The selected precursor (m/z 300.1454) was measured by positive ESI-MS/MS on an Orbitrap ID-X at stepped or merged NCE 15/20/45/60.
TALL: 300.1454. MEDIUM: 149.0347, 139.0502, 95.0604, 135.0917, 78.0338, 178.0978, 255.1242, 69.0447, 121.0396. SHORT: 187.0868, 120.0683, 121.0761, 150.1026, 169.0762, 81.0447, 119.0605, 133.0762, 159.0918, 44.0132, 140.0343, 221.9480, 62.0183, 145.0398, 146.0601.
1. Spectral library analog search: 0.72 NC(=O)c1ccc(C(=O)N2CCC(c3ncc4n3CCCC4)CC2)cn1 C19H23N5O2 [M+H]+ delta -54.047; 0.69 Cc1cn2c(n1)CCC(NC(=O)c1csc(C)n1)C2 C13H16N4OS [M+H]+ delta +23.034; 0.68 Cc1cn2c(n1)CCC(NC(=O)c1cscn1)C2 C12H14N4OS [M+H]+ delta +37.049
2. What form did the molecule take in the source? [M+H]+
3. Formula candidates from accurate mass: C15H17N5O2 (-0.3 ppm), C15H25NOS2 (+1.2 ppm), C12H21ClF3N3 (+1.7 ppm), C14H21NO6 (+4.1 ppm), C12H23F2NO3S (+4.9 ppm); 13 CHNOPSFCl formulas within 5 ppm
4. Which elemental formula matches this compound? C15H17N5O2
5. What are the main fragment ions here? 178.0978 C9H12N3O+, 149.0347 C7H5N2O2+, 135.0917 C8H11N2+, 95.0604 C5H7N2+, 78.0338 C5H4N+
6. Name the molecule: 5-[3-(1H-imidazol-2-yl)piperidine-1-carbonyl]pyridine-2-carboxamide
7. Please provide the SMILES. [nH]1ccnc1C1CCCN(C(=O)c2ccc(C(N)=O)nc2)C1
